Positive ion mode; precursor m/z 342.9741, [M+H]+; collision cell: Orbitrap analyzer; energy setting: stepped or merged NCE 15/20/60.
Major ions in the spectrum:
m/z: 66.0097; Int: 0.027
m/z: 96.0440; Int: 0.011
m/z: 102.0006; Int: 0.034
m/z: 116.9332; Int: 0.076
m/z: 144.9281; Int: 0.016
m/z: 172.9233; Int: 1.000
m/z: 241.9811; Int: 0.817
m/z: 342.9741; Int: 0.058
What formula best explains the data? C12H11BrN2O3S
What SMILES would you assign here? O=C(c1ccc(Br)o1)N1CCC(Oc2nccs2)C1
